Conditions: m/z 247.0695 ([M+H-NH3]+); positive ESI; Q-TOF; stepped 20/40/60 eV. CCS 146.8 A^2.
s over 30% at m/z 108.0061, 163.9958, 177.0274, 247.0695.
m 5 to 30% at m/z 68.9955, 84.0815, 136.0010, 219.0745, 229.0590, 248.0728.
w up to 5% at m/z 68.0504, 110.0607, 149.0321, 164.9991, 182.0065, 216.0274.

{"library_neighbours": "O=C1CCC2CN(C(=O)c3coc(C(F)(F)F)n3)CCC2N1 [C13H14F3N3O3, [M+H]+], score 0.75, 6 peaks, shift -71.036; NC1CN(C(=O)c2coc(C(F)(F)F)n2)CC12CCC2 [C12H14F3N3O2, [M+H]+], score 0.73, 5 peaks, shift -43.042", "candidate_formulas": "C13H14FN3S (-1.8 ppm), C7H13F4N3O3 (-2.0 ppm), C10H12F3N3O2 (+2.3 ppm), C10H15F2N3OS (-6.1 ppm), C12H13N3O4 (-7.0 ppm); 16 CHNOPSFCl formulas within 10 ppm", "formula": "C10H12F3N3O2", "fragments": "229.0590 C10H8F3N2O+; 177.0274 C6H4F3N2O+; 163.9958 C5HF3NO2+; 136.0010 C4HF3NO+; 108.0061 C3HF3N+", "neutral_losses": "H2O (water) to 229.0590", "groups": "amide; primary amine; trifluoromethyl", "name": "N-(3-aminocyclobutyl)-N-methyl-2-(trifluoromethyl)-1,3-oxazole-4-carboxamide", "smiles": "CN(C(=O)c1coc(C(F)(F)F)n1)C1CC(N)C1"}
